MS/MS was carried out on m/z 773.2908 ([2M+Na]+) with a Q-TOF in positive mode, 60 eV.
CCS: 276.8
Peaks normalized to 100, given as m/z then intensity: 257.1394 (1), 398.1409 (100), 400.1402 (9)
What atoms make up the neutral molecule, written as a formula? C20H25NO4S.
